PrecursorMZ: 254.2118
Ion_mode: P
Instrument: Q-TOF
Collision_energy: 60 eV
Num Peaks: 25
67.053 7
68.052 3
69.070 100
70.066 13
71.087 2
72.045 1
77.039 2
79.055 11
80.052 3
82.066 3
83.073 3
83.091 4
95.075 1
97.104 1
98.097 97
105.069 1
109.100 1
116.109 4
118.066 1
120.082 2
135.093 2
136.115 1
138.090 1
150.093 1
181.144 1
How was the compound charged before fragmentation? [M+H]+
Anyone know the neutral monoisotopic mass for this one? 253.2042
List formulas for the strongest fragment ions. 116.109 C6H14NO+; 98.097 C6H12N+; 83.073 C5H9N+; 79.055 C6H7+; 70.066 C4H8N+; 69.070 C5H9+; 67.053 C5H7+
Which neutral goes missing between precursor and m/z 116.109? C9H14O
Anyone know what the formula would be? C15H27NO2
Q: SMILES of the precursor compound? CCC1CCC(C(=O)N2CCC(C)C(O)C2)CC1
